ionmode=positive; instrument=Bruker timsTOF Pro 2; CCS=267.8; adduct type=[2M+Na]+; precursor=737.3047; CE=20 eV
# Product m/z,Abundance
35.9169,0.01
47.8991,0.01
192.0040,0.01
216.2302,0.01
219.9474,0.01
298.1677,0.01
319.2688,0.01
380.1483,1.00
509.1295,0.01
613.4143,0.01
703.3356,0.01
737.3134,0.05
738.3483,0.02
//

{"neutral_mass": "357.1590", "formula": "C21H19N5O", "fragments": "380.1483 C21H19N5NaO+", "rdbe": "15"}
